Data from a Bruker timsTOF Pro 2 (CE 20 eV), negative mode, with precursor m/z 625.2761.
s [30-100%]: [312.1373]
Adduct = [2M-H]-
Formula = C17H19N3O3
Rdbe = 10
